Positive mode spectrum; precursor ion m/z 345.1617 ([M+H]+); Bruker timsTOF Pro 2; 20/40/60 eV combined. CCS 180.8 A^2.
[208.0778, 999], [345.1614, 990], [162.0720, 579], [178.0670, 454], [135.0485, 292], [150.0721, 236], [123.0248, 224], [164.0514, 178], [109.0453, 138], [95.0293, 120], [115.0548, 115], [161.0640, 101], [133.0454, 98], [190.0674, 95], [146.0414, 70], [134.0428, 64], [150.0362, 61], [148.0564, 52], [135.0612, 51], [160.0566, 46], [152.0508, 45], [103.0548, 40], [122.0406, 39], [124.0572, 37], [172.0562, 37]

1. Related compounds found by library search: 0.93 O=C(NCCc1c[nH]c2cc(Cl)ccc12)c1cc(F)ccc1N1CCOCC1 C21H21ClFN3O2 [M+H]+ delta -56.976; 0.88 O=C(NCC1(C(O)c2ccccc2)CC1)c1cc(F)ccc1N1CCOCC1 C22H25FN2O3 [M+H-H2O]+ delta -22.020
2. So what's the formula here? C19H21FN2O3
3. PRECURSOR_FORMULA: C19H22FN2O3+
4. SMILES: O=C(NCCOc1ccccc1)c1cc(F)ccc1N1CCOCC1
